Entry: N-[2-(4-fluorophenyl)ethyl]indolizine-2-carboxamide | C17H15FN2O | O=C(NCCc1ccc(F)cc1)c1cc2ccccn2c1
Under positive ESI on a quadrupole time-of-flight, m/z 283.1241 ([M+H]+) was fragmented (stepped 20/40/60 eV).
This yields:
m=118.0656 h=1.00
m=283.1250 h=0.32
m=117.0577 h=0.23
m=103.0546 h=0.20
m=123.0608 h=0.16
m=144.0449 h=0.13
m=91.0545 h=0.10
m=116.0500 h=0.08
m=77.0387 h=0.07
m=89.0388 h=0.03
Ion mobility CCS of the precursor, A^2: 166.3
